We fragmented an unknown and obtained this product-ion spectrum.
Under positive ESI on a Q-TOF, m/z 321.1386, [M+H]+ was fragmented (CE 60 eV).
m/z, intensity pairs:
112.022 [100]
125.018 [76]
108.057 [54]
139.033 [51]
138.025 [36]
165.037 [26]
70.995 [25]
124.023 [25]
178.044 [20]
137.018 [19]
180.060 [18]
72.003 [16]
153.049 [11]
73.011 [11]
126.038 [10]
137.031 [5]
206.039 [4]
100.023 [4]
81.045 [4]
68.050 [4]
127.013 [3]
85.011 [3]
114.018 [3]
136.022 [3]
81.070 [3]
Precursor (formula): C15H21N4O2S+
Molecular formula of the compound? C15H20N4O2S
Tentative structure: s1c(-c2cnn(C)c2)nc(C)c1C(=O)NCCC1CCCO1
